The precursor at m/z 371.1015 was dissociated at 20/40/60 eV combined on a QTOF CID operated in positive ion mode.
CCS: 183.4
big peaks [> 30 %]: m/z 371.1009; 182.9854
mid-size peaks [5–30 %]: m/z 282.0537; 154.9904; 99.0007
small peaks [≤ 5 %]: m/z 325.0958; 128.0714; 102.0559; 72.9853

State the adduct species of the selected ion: [M+H]+. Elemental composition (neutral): C16H19ClN2O6. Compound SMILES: CN(CC(=O)O)CC1CN(C(=O)c2cc(Cl)c3c(c2)OCO3)CCO1.
